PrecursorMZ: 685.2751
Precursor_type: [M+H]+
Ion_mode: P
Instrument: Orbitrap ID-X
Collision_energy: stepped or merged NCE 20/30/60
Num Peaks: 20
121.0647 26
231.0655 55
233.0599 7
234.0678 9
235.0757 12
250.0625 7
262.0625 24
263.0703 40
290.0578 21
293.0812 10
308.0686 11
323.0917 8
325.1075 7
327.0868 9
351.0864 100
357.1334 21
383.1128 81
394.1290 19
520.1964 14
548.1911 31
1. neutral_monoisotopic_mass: 684.2683
2. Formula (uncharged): C38H40N2O10
3. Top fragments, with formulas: 548.1911 C30H30NO9+, 383.1128 C21H19O7+, 351.0864 C20H15O6+, 263.0703 C17H11O3+, 231.0655 C13H11O4+
4. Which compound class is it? Aryltetralin lignans
5. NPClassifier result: Shikimates and Phenylpropanoids > Lignans
6. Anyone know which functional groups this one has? amide; phenol; methoxy; benzene ring
7. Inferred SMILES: COc1cc(C2c3c(cc(OC)c(O)c3OC)C=C(C(=O)NCCc3ccc(O)cc3)C2C(=O)NCCc2ccc(O)cc2)cc(OC)c1O
8. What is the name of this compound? C38H40N2O10
9. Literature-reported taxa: Monascus pilosus, Litsea hypophaea
